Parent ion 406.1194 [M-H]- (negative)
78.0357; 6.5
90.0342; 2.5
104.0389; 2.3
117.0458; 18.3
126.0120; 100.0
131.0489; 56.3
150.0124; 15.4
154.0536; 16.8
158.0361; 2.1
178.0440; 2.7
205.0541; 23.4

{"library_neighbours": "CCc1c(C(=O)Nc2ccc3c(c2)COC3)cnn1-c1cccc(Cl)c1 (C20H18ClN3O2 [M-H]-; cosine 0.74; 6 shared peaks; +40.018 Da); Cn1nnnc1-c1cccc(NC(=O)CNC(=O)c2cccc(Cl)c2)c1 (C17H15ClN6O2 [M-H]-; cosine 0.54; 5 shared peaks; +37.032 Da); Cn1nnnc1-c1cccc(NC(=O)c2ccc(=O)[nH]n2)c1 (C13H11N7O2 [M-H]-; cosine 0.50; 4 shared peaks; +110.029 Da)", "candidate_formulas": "C20H18ClN7O (+1.3 ppm), C12H24F3N5O3S2 (-1.4 ppm), C11H19F5N7O2P (+2.2 ppm), C15H23F5NO4P (-4.4 ppm); 162 CHNOPSFCl formulas within 10 ppm", "formula": "C20H18ClN7O", "precursor_ion": "C20H17ClN7O-", "fragments": "205.0541 C11H10ClN2-; 154.0536 C10H6N2-; 78.0357 C5H4N-", "rdbe": "15", "name": "1-(3-chlorophenyl)-5-ethyl-N-[3-(1-methyl-1H-1,2,3,4-tetrazol-5-yl)phenyl]-1H-pyrazole-4-carboxamide", "smiles": "CCc1c(C(=O)Nc2cccc(-c3nnnn3C)c2)cnn1-c1cccc(Cl)c1", "instrument": "Bruker timsTOF Pro 2", "collision_energy": "60 eV", "ccs": "203.8"}
